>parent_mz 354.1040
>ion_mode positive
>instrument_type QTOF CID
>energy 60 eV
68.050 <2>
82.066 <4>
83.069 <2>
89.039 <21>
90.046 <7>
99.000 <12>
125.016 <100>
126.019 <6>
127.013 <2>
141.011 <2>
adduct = [M+H]+
formula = C16H20ClN3O2S
smiles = Cc1cnn(C2CCCN(S(=O)(=O)c3c(C)cccc3Cl)C2)c1
